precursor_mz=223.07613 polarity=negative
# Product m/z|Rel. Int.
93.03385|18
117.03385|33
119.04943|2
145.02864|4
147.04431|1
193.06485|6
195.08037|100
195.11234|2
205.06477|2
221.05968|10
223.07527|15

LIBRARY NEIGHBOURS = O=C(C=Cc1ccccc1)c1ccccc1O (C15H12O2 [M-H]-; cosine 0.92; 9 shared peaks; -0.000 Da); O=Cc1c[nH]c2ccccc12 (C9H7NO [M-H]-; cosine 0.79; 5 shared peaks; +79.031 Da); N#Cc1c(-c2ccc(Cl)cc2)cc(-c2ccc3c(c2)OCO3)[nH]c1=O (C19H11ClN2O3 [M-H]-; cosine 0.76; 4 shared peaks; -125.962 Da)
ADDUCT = [M-H]-
FORMULA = C15H12O2
FRAGMENTS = 195.08037 C14H11O-, 117.03385 C8H5O-, 93.03385 C6H5O-
NEUTRAL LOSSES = CO (carbon monoxide) to 195.08037
RDBE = 10
GROUPS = ketone; phenol; benzene ring
SMILES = O=C(C=Cc1ccccc1O)c1ccccc1
NAME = 2-Hydroxychalcone
INSTRUMENT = Orbitrap ID-X
COLLISION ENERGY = NCE 45
